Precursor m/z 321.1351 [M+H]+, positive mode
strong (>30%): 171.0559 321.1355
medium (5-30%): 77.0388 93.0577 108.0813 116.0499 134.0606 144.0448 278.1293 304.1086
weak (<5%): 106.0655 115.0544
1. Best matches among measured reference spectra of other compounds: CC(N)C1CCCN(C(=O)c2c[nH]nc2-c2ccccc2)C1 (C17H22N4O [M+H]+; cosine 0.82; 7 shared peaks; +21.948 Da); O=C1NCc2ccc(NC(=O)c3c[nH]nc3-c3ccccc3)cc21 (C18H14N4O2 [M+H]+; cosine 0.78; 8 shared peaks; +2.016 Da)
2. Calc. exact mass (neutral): 320.1273
3. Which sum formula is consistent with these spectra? C18H16N4O2
4. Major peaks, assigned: 304.1086 C18H14N3O2+, 171.0559 C10H7N2O+, 144.0448 C9H6NO+, 134.0606 C8H8NO+, 108.0813 C7H10N+
5. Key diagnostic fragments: 77.0388 = phenyl
6. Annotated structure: c1cc(NC(=O)c2c[nH]nc2-c2ccccc2)cc(C)c1C(N)=O
7. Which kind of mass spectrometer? Bruker timsTOF Pro 2
8. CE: 20/40/60 eV combined
9. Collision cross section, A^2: 181.4
